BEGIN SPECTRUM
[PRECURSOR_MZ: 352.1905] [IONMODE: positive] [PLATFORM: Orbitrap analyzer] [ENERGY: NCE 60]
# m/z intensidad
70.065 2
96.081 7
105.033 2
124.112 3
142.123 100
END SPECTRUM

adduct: [M]+
precursor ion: C22H26NO3+
fragments: 142.123 C8H16NO+, 96.081 C6H10N+
formula: C22H26NO3+
class: Diphenylmethanes
groups: ester, alcohol, quaternary ammonium, benzene ring, piperidine
smiles: C[N+]12CCC(CC1)C(OC(=O)C(O)(c1ccccc1)c1ccccc1)C2
